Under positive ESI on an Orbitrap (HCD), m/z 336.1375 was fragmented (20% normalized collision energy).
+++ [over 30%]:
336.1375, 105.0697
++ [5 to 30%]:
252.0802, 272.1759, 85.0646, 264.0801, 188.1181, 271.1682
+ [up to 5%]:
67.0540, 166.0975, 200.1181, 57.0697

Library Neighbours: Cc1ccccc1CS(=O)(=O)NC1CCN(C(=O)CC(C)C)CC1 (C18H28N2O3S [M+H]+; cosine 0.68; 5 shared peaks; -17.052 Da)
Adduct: [M+H]+
Neutral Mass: 335.1304
Candidate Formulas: C16H21N3O3S (-0.4 ppm), C11H24F2NO6P (-2.1 ppm), C24H17NO (-2.4 ppm), C9H21N9OS2 (-2.5 ppm), C11H16F3N7O2 (-4.6 ppm); 31 CHNOPSFCl formulas within 5 ppm
Formula: C16H21N3O3S
Fragments: 264.0801 C12H14N3O2S+, 252.0802 C11H14N3O2S+, 166.0975 C8H12N3O+, 105.0697 C8H9+, 85.0646 C5H9O+, 67.0540 C5H7+
Diagnostic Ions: 57.0697 = butyl cation
Smiles: Cc1cccc(CS(=O)(=O)Nc2cnn(C3CCOCC3)c2)c1
